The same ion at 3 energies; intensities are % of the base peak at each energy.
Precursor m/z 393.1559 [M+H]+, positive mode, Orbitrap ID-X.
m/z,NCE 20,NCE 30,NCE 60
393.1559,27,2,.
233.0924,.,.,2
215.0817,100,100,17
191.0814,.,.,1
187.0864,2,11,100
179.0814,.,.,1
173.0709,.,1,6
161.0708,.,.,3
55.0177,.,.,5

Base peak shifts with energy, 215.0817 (C12H11N2O2+) first, then 187.0864 (C11H11N2O+) at the top of the ramp.
What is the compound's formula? C21H20N4O4. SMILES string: CN1C(=O)COc2cc(NC(=O)CCCc3nc(=O)c4ccccc4[nH]3)ccc21.
